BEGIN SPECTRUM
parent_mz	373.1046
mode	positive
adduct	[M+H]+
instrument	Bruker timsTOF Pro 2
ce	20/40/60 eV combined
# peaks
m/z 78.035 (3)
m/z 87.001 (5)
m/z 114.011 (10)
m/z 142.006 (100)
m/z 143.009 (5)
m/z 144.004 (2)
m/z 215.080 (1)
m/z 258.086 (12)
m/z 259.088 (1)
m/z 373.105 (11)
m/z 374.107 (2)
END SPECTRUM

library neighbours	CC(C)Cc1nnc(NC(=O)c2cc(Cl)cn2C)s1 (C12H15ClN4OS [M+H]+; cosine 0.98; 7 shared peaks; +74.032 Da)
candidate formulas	C10H14FN10O3P (+0.3 ppm), C16H16ClF3N4O (+2.3 ppm), C24H17FOS (-2.9 ppm), C14H20F4N2OS2 (+5.4 ppm), C16H21ClF4OS (+9.5 ppm); 149 CHNOPSFCl formulas within 10 ppm
formula	C16H16ClF3N4O
precursor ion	C16H17ClF3N4O+
rdbe	9
smiles	c1(N2CCN(C(=O)c3cc(Cl)cn3C)CC2)ccc(C(F)(F)F)cn1
